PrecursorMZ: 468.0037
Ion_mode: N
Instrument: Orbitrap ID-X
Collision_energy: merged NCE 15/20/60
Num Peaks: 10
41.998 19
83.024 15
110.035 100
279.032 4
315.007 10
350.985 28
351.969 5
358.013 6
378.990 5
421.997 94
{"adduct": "[M+HCOO]-", "neutral_mass": "423.0057", "neutral_losses": "CH2O2 (formic acid from the adduct) to 421.997", "diagnostic_ions": "41.998 = cyanate", "formula": "C17H12Cl3N5O2", "class": "Benzenoids > Benzene and substituted derivatives > Benzophenones", "name": "Carboxyamidotriazole", "smiles": "NC(=O)c1nnn(Cc2cc(Cl)c(C(=O)c3ccc(Cl)cc3)c(Cl)c2)c1N"}
